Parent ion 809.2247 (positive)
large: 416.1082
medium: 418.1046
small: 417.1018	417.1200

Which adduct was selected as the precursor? [2M+Na]+
Formula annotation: C18H23N3O3S2
MS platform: Bruker timsTOF Pro 2
Collision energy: 60 eV
Collision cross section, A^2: 251.6
